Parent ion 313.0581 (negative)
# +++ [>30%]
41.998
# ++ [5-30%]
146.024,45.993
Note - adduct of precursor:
[M-H]-
Neutral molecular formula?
C14H10N4O5
Main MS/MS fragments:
45.993 NO2-, 41.998 CNO-
Chemotaxonomic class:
Azolidines / Imidazolidines
Which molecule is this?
dantrolene
Any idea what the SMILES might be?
O=C1CN(N=Cc2ccc(-c3ccc([N+](=O)[O-])cc3)o2)C(=O)N1
Instrument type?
Orbitrap ID-X
Which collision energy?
NCE 60%
